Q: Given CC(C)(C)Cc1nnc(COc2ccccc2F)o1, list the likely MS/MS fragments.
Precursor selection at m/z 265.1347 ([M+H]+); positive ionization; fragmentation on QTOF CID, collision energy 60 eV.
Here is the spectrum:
69.0335 12
70.0532 4
74.0154 13
75.0230 29
77.0388 52
79.0302 5
83.0289 3
95.0298 60
97.0416 100
98.0482 94
110.0374 3
111.0448 3
111.0494 2
123.0231 2
124.0313 3
125.0403 15
